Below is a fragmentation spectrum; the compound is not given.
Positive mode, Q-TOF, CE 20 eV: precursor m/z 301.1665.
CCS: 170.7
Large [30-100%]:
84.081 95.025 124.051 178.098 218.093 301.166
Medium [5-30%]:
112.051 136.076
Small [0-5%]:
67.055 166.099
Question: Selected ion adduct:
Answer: [M+H]+
Question: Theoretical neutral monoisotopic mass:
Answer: 300.1586
Question: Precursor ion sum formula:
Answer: C16H21N4O2+
Question: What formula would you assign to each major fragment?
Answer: 178.098 C9H12N3O+, 166.099 C8H12N3O+, 136.076 C8H10NO+, 124.051 C5H6N3O+, 112.051 C4H6N3O+, 95.025 C4H3N2O+, 84.081 C5H10N+
Question: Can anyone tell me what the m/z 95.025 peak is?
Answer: C4H3N2O+
Question: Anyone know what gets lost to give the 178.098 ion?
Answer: C7H9NO
Question: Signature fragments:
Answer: 84.081 = tetrahydropyridinium (piperidine type)
Question: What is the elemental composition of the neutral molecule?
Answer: C16H20N4O2
Question: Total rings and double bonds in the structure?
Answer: 9
Question: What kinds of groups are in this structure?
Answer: amide; methoxy; aniline nitrogen; benzene ring; piperidine; pyrazole
Question: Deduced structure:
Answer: COc1cccc(NC2CCN(C(=O)c3cc[nH]n3)CC2)c1
